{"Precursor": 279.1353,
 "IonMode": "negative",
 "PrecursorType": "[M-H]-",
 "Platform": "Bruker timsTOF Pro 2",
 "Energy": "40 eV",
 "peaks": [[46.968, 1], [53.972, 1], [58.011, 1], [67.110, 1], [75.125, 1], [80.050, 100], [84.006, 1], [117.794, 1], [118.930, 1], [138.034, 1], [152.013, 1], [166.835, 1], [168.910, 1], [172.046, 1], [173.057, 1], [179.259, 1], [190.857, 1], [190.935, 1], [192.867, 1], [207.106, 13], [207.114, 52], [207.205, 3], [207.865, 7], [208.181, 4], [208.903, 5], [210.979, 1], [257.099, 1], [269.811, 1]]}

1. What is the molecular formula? C14H20N2O4
2. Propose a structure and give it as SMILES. Cn1cccc1C(=O)N(CCC(=O)O)C1CCOCC1
